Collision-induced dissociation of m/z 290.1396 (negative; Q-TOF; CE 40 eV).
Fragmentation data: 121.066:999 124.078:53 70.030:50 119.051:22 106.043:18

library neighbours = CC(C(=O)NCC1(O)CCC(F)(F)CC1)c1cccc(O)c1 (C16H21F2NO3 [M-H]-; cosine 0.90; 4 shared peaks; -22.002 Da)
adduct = [M-H]-
neutral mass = 291.1471
formula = C16H21NO4
precursor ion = C16H20NO4-
smiles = C1C(C(=O)O)CCN1C(=O)CCOc1cccc(C)c1C
